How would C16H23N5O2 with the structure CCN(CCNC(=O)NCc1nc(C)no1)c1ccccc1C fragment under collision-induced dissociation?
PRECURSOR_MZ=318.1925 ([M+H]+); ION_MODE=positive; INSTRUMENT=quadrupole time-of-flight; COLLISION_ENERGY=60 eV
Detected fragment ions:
short [<5%]: 87.056 [C3H7N2O+] 97.040 [C4H5N2O+] 106.066 [C7H8N+] 107.074 [C7H9N+] 119.074 [C8H9N+]
medium [5-30%]: 91.055 [C7H7+] 118.067 [C8H8N+] 120.082 [C8H10N+] 132.082 [C9H10N+] 134.097 [C9H12N+]
tall [>30%]: 99.056 [C4H7N2O+]
CCS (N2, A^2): 176.3
